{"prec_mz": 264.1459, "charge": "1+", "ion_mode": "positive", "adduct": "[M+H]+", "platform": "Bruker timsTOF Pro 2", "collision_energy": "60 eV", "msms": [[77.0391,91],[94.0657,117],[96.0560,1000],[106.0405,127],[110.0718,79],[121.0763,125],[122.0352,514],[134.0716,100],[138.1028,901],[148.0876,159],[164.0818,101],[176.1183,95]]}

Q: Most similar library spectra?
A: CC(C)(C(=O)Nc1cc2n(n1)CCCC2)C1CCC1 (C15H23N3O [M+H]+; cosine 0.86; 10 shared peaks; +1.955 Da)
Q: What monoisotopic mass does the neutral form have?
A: 263.1382
Q: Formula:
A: C12H17N5O2
Q: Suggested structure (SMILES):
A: NC(=O)NC1(C(=O)Nc2cc3n(n2)CCCC3)CC1
